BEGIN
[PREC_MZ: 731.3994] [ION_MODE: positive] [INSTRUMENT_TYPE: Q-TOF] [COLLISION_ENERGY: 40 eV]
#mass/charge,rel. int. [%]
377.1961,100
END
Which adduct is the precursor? [2M+Na]+. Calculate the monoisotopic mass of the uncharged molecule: 354.2056. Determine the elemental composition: C20H26N4O2. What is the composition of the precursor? C40H52N8NaO4+. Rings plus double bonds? 10.
